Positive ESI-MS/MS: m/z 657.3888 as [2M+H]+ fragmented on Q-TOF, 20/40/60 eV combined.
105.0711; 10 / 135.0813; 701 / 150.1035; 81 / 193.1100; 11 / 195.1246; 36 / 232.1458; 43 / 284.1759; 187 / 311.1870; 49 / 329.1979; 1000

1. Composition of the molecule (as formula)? C18H24N4O2
2. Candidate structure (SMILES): c1cc(N2CCCC(NCc3ccc(C)c(OC)c3)C2=O)nn1C
